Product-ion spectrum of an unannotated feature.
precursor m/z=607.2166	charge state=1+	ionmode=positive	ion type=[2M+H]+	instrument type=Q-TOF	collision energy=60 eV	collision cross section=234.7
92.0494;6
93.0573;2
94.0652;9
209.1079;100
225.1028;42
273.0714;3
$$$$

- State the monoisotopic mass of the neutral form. 303.1041
- Precursor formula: C30H35N6O4S2+
- Exercise: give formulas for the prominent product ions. 209.1079 C14H13N2+, 94.0652 C6H8N+, 92.0494 C6H6N+
- Note: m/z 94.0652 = C6H8N+
- Anyone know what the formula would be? C15H17N3O2S
- double_bond_equivalents: 9
- Functional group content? aniline nitrogen, sulfonamide, benzene ring, pyridine
- Output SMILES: CNS(=O)(=O)c1ccc2c(c1)CCN2Cc1cccnc1
